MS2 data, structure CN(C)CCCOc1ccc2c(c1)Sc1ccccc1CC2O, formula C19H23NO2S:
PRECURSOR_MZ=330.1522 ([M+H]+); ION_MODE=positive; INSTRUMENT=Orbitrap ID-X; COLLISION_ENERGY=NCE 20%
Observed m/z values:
- major: 312.1419 [C19H22NOS+]	330.1521 [C19H24NO2S+]
- moderate: 58.0652 [C3H8N+]	86.0965 [C5H12N+]
